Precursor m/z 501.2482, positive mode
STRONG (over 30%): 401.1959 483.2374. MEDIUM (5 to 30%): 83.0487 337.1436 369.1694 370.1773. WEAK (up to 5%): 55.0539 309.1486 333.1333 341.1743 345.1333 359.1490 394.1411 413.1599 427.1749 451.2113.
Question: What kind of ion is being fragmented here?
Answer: [M+H]+
Question: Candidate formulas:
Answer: C28H36O8 (-0.2 ppm), C23H39F3O6S (-2.0 ppm), C29H32N4O4 (-2.9 ppm); 116 CHNOPSFCl formulas within 5 ppm
Question: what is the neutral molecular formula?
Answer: C28H36O8
Question: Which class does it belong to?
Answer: Phenylpropanoids and polyketides > Tannins
Question: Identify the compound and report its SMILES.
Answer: c1(OC)c(OC)cc2c(c1OC(=O)C(C)=CC)-c1c(cc(OC)c(OC)c1OC)CC(C)(O)C(C)C2
Question: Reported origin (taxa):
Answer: Schisandra chinensis
Question: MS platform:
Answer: Orbitrap ID-X
Question: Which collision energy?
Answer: 15% (normalized)
